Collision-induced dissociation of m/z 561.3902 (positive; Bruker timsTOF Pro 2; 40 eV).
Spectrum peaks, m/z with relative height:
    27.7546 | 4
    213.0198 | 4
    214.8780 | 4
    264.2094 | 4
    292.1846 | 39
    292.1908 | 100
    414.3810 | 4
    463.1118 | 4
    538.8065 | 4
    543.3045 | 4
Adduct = [2M+Na]+
Formula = C15H27NO3
